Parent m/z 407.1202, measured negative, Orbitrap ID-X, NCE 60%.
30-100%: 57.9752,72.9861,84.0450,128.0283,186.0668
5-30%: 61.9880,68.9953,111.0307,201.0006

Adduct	[M+Cl]-
Candidate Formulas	C20H24N2O3S (+0.1 ppm), C12H23ClF6N4 (-2.0 ppm), C25H21FO2 (-4.7 ppm); 49 CHNOPSFCl formulas within 5 ppm
Formula	C20H24N2O3S
Precursor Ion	C20H24ClN2O3S-
Fragments	84.0450 C4H6NO-; 57.9752 CNS-
Rdbe	10
Smiles	CC(CCc1ccccc1)NC(=O)N1CCS(=O)(=O)c2ccccc2C1
